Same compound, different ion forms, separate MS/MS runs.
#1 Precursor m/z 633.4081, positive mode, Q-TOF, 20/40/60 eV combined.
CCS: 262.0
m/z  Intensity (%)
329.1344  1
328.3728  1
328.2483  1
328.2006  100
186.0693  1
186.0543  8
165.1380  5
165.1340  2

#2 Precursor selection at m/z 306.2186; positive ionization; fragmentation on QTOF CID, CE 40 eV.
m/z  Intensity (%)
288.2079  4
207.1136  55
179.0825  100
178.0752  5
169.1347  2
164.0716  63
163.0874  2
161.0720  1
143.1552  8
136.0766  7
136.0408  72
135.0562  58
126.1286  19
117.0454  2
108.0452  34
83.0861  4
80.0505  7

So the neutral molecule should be 305.2094 from 633.4081 as [2M+Na]+, 305.2113 from 306.2186 as [M+H]+.
formula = C17H27N3O2
fragments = from the [M+H]+ precursor, 207.1136 C11H15N2O2+; 179.0825 C9H11N2O2+; 164.0716 C9H10NO2+; 136.0408 C7H6NO2+; 135.0562 C7H7N2O+
smiles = c1cc(CC(=O)NCCN2CCCC2(C)C)nc(OCC)c1
